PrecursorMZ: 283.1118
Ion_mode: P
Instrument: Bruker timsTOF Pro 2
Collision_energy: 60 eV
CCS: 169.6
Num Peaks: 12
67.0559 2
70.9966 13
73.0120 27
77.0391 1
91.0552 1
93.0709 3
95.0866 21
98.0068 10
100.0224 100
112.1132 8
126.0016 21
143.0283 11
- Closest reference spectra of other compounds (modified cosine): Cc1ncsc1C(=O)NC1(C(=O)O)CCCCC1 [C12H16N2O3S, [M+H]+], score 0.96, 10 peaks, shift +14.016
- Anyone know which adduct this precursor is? [M+H]+
- Neutral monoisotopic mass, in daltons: 282.1038
- Formula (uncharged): C13H18N2O3S
- Which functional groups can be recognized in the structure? carboxylic acid, amide, thiazole
- Propose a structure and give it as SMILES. Cc1ncsc1C(=O)NC1(C(=O)O)CCC(C)CC1
